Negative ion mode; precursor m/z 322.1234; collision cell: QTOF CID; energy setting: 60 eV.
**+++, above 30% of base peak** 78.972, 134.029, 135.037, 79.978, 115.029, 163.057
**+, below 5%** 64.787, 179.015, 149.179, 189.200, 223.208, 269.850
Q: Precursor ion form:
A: [M-H]-
Q: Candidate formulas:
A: C9H20F3N3O6 (+0.8 ppm), C15H21N3O3S (+1.0 ppm), C13H20F3N3OS (+8.5 ppm); 42 CHNOPSFCl formulas within 10 ppm
Q: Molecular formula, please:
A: C15H21N3O3S
Q: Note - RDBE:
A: 7
Q: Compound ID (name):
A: N-(2-phenylprop-2-en-1-yl)-3-sulfamoylpiperidine-1-carboxamide
Q: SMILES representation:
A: C=C(CNC(=O)N1CCCC(S(N)(=O)=O)C1)c1ccccc1
